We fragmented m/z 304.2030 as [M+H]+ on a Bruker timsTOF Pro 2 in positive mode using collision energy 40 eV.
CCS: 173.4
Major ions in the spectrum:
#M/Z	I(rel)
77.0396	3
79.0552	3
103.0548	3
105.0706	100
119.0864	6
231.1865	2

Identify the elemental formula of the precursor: C17H26N3O2+. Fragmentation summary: 119.0864 C9H11+; 105.0706 C8H9+; 79.0552 C6H7+. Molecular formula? C17H25N3O2. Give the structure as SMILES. CC(C)Cc1ccccc1CN1CCN(CC(N)=O)C(=O)C1.
